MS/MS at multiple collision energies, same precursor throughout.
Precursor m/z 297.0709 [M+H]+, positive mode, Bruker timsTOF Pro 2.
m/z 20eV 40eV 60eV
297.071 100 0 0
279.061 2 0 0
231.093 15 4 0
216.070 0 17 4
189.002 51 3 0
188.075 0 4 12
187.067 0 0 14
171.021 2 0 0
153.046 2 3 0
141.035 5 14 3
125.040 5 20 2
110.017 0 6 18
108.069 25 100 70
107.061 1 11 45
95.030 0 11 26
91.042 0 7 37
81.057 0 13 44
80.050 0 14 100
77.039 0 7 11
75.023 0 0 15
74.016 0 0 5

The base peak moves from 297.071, C13H14FN2O3S+, at the lowest energy to 80.050, C5H6N+, at the highest.
Which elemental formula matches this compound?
C13H13FN2O3S
Structural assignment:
COc1cc(S(=O)(=O)Nc2ncccc2C)ccc1F
